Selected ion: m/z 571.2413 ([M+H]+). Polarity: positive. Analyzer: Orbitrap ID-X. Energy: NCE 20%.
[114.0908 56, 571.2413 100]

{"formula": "C29H30N8O5", "smiles": "CCn1c(-c2nonc2N)nc2cnc(Oc3cccc(NC(=O)c4ccc(OCCN5CCOCC5)cc4)c3)cc21"}
